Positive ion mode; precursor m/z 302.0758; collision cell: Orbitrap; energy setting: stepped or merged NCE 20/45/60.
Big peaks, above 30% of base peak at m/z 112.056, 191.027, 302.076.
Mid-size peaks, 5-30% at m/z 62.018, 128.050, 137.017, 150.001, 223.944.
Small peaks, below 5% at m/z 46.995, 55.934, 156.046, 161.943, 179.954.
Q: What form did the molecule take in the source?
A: [M+H]+
Q: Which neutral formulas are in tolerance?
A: C15H12FN3OS (0.0 ppm), C17H16ClNS (-2.2 ppm), C11H15ClF3NO3 (-2.4 ppm), C8H16ClN3O7 (+2.8 ppm), C10H7F4N7 (-4.6 ppm); 21 CHNOPSFCl formulas within 5 ppm
Q: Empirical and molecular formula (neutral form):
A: C15H12FN3OS
Q: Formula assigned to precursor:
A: C15H13FN3OS+
Q: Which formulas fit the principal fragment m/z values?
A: 191.027 C9H7N2OS+; 112.056 C6H7FN+
Q: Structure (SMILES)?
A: Cc1nc2cc(NC(=O)c3ncc(F)cc3C)ccc2s1
